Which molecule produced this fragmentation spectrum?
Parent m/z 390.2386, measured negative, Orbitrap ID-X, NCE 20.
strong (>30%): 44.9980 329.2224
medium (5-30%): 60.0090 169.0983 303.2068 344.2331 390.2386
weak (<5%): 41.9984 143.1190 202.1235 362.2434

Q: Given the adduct [M-H]-, what is the neutral mass? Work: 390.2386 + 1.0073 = 391.2459 Da.
Filtering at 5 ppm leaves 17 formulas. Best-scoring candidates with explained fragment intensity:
C15H34N7O3P -0.5 ppm, 99%
C14H30FN9O3 +0.8 ppm, 99%
C16H34ClN7O2 -1.0 ppm, 99%
C21H33N3O4 -3.1 ppm, 100%
C14H33N9O2S -4.9 ppm, 99%
Fragment-based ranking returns C21H33N3O4; error = -3.1 ppm, RDBE = 7.
With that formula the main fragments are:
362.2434 C20H32N3O3-, loss of carbon monoxide (CO)
344.2331 C20H30N3O2-, loss of CH2O2
329.2224 C20H29N2O2-, loss of CH3NO2
303.2068 C18H27N2O2-, loss of C3H5NO2
169.0983 C8H13N2O2-, loss of C13H19NO2
60.0090 CH2NO2-, loss of C20H30N2O2
44.9980 CHO2-, loss of C20H31N3O2
For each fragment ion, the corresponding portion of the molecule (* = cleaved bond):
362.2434 *N(O)C(C)C(CCCc1ccccc1)C(=O)NC(C(=O)NC)C(C)(C)C
344.2331 *N(*)C(C)C(CCCc1ccccc1)C(=O)NC(C(=O)NC)C(C)(C)C
329.2224 *C(C)C(CCCc1ccccc1)C(=O)NC(C(=O)NC)C(C)(C)C
303.2068 *C(CCCc1ccccc1)C(=O)NC(C(=O)NC)C(C)(C)C
ID: CNC(=O)C(NC(=O)C(CCCc1ccccc1)C(C)N(O)C=O)C(C)(C)C  FORMULA: C21H33N3O4
What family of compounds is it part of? Peptidomimetics / Hybrid peptides
